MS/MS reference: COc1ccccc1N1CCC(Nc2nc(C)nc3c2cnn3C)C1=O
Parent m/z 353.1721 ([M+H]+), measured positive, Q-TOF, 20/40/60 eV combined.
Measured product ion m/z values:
dominant, 30-100%: [121.0525 136.0763 [C8H10NO+] 190.1093 [C9H12N5+] 353.1730 [C18H21N6O2+]]
intermediate, 5-30%: [120.0448 [C7H6NO+] 147.0672 [C7H7N4+] 202.1091 [C10H12N5+]]
minor, 0-5%: [93.0575 [C6H7N+] 162.0916 [C10H12NO+] 163.0970 218.1038 [C10H12N5O+] 230.1038 [C11H12N5O+]]
